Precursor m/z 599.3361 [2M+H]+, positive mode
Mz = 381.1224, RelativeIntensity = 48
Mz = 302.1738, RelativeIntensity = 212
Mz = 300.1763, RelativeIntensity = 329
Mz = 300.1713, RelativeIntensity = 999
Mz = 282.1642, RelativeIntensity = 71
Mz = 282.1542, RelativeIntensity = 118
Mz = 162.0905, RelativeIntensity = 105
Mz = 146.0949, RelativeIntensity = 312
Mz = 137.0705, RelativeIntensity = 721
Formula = C17H21N3O2
Fragments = 300.1713 C17H22N3O2+, 162.0905 C10H12NO+, 146.0949 C10H12N+, 137.0705 C7H9N2O+
Smiles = CCCn1cc(C(=O)N2CCc3ccccc3C2CO)cn1
Instrument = Bruker timsTOF Pro 2
Collision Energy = 40 eV
